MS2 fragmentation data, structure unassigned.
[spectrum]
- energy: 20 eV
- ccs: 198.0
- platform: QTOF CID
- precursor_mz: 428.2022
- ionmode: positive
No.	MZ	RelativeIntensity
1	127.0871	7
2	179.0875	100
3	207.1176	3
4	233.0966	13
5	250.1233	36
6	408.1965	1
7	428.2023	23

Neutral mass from [M+H]+: 428.2022 - 1.0073 = 427.1949 Da.
Accurate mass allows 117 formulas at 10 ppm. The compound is C20H30FN3O4S (+1.9 ppm, 7 rings plus double bonds).
Going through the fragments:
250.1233 C14H17FNO2+, loss of C6H14N2O2S
179.0875 C11H12FO+, loss of C9H19N3O3S
127.0871 C6H11N2O+, loss of C14H20FNO3S
Cleavage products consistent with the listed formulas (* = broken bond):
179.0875 *C1CC(C)(C)Oc2cc(F)ccc21
127.0871 *NC(=O)N1CCC(*)CC1
Structure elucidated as C1C(NC(=O)N2CCC(N(CC)S(C)(=O)=O)CC2)c2ccc(F)cc2OC1(C)C; its formula is C20H30FN3O4S.
